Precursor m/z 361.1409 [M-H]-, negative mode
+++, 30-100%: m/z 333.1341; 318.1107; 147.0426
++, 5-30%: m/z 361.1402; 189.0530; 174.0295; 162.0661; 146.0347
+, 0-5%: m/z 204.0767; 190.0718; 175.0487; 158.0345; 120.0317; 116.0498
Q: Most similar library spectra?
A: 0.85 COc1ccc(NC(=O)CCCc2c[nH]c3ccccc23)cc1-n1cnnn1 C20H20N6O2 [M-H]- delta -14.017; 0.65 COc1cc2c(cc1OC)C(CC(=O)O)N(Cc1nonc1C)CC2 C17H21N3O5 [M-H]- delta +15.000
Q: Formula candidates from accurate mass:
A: C18H22N2O6 (+1.1 ppm), C12H28Cl2N4O4 (-1.6 ppm), C19H18N6O2 (-2.6 ppm), C21H21F3O2 (-3.3 ppm), C11H20ClFN10O (-3.4 ppm); 46 CHNOPSFCl formulas within 5 ppm
Q: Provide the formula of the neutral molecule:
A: C19H18N6O2
Q: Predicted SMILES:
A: COc1ccc(NC(=O)CCc2c[nH]c3ccccc23)cc1-n1cnnn1
Q: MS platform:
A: Orbitrap ID-X
Q: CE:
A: NCE 15/20/60 merged
